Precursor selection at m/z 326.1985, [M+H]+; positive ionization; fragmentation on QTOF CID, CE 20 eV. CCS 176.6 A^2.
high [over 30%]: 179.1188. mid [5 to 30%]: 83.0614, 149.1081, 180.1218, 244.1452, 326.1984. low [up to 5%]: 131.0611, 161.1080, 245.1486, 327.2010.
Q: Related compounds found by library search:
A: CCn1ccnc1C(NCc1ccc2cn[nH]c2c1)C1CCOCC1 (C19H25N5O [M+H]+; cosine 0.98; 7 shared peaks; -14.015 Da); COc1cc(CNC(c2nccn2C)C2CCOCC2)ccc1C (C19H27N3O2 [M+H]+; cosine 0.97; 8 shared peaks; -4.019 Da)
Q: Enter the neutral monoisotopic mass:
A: 325.1903
Q: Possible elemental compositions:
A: C10H25ClFN9 (+2.1 ppm), C18H23N5O (+3.0 ppm), C10H27N7O3S (+5.0 ppm); 20 CHNOPSFCl formulas within 10 ppm
Q: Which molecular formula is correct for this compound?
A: C18H23N5O
Q: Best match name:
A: [(1H-indazol-6-yl)methyl][(1-methyl-1H-imidazol-2-yl)(oxan-4-yl)methyl]amine
Q: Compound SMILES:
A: C1COCCC1C(NCc1ccc2cn[nH]c2c1)c1nccn1C
